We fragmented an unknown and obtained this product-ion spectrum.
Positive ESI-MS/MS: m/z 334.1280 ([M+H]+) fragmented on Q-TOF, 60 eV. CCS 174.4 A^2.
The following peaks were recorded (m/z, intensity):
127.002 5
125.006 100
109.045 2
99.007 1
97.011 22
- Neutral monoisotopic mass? 333.1199
- Write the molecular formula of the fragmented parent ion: C18H21FNO2S+
- Give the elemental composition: C18H20FNO2S
- Write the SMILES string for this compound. Cc1ccsc1C(=O)NCC1(c2cccc(F)c2)CCOCC1
